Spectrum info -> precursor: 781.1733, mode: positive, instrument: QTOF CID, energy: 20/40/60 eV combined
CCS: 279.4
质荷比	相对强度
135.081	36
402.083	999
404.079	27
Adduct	[2M+Na]+
Formula	C18H21NO4S2
Rdbe	9
Smiles	CCOc1ccc(CN(C(=O)c2cccs2)C2CCS(=O)(=O)C2)cc1
